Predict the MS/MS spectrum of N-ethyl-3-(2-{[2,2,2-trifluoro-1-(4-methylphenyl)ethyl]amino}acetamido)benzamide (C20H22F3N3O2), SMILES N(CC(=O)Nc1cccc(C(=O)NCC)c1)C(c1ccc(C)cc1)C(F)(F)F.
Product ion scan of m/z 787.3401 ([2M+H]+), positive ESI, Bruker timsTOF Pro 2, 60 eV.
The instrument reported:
Tall at m/z 165.1028 [C9H13N2O+].
Medium at m/z 177.0656 [C9H9N2O2+]	202.0840 [C10H11F3N+]	222.1239 [C11H16N3O2+]	349.1158 [C18H16F3N2O2+].
Short at m/z 94.0648 [C6H8N+]	252.0447.
Collision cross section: 280.3
